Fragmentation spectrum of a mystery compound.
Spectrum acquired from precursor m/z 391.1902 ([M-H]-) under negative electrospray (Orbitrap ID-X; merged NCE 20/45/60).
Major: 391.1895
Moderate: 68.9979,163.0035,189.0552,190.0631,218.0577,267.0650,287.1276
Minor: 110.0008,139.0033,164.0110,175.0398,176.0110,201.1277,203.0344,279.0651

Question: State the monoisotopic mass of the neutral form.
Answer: 392.1988
Question: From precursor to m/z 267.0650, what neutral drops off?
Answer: C9H16
Question: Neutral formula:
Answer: C25H28O4
Question: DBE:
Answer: 12
Question: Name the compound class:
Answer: Flavans
Question: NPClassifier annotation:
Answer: Shikimates and Phenylpropanoids / Flavonoids / Flavanones
Question: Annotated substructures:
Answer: ketone; phenol; benzene ring; prenyl
Question: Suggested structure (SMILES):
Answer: CC(C)=CCCC(C)=CCc1c(O)cc(O)c2c1OC(c1ccccc1)CC2=O
Question: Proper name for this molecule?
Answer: 8-[(2E)-3,7-dimethylocta-2,6-dienyl]-5,7-dihydroxy-2-phenyl-2,3-dihydrochromen-4-one
Question: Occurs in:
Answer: Helichrysum hyphocephalum, Boesenbergia rotunda
